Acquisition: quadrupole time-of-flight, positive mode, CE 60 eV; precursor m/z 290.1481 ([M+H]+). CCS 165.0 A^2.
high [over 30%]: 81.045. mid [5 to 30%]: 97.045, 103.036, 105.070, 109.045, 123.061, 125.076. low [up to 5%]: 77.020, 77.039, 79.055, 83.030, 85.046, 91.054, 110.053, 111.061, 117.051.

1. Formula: C13H18F3N3O
2. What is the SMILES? O=C(CC1CCC(C(F)(F)F)CC1)NCc1ncc[nH]1
